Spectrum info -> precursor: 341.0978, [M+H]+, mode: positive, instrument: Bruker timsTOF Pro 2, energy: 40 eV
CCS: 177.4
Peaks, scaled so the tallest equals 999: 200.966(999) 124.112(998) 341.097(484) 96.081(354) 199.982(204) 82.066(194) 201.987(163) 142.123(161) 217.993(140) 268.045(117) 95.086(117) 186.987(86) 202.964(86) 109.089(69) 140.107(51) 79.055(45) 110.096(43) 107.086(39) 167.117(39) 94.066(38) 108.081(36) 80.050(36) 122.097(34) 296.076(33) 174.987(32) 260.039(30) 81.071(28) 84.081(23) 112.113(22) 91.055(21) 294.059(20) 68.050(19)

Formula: C14H21BrN4O
Smiles: Cc1c(Br)c(C(=O)NC2(C)CN3CCC2CC3)nn1C
